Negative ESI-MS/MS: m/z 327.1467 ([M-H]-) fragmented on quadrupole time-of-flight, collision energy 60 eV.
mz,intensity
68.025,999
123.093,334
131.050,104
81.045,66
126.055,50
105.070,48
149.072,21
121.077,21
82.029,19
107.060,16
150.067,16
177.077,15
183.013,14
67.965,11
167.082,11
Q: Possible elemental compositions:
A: C16H28Cl2F2 (+1.1 ppm), C17H20N4O3 (+1.3 ppm), C14H21FN4O4 (-2.2 ppm), C15H25N2O4P (-3.7 ppm), C11H25ClN4O5 (+8.0 ppm); 44 CHNOPSFCl formulas within 10 ppm
Q: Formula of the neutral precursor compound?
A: C17H20N4O3
Q: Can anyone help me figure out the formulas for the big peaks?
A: 131.050 C9H7O-; 126.055 C6H8NO2-; 105.070 C8H9-; 81.045 C4H5N2-; 68.025 C2H2N3-
Q: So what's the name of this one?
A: (3R,4S)-3-[2-(2-methylphenyl)acetamido]-4-(1H-1,2,3-triazol-1-yl)cyclopentane-1-carboxylic acid
Q: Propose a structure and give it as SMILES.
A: Cc1ccccc1CC(=O)NC1CC(C(=O)O)CC1n1ccnn1
